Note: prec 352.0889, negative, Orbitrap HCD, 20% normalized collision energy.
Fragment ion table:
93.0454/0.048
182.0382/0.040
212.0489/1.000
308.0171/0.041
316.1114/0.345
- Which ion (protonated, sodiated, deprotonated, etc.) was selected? [M+Cl]-
- Neutral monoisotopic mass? 317.1198
- What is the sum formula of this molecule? C16H19N3O2S
- Which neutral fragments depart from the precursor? ClH (hydrogen chloride) to 316.1114
- Double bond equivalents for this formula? 9
- SMILES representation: O=S(=O)(CCc1ccccc1)NC1CN(c2ccccn2)C1
- Library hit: 2-phenyl-N-[1-(pyridin-2-yl)azetidin-3-yl]ethane-1-sulfonamide
